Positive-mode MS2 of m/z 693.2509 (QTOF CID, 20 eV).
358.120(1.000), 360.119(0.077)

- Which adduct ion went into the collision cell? [2M+Na]+
- Give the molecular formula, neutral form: C16H21N3O3S
